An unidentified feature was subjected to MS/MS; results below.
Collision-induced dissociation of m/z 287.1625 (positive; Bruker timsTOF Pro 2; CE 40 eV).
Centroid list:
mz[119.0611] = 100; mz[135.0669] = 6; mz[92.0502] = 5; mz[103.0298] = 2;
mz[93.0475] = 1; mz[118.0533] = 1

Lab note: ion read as [M+H]+, so M = 287.1625 - 1.0073 = 286.1552 Da.
Filtering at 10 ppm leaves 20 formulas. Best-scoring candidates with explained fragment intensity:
C11H19FN6O2 -0.4 ppm, 100%
C12H23N4O2P -2.2 ppm, 98%
C14H18N6O +3.5 ppm, 99%
C11H22N6OS -8.2 ppm, 98%
Tied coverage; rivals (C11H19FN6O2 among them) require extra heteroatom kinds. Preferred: C14H18N6O, +3.5 ppm, RDBE 9.
Formulas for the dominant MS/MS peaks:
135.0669 C6H7N4+, loss of C8H12N2O
119.0611 C7H7N2+, loss of C7H12N4O
92.0502 C6H6N+, loss of C8H13N5O
Our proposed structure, [nH]1ncnc1C1CC(OC)CN1Cc1cc(C#N)n(C)c1, matches the formula C14H18N6O.
